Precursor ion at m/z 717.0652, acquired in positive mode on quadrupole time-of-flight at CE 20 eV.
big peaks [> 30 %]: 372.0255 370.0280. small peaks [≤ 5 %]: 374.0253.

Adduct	[2M+Na]+
Formula	C17H14ClNO3S
